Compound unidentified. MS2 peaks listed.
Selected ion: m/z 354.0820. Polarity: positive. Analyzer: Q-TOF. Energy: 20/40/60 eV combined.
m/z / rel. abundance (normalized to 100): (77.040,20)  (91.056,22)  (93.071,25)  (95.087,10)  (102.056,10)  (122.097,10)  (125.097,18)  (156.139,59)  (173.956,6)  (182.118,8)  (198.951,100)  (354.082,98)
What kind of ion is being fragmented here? [M+H]+. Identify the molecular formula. C15H20BrN3O2. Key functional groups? methoxy; urea; pyridine; aryl bromide. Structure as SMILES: c1(Br)cnccc1NC(=O)N(C)C1CC(OC)C12CCC2.
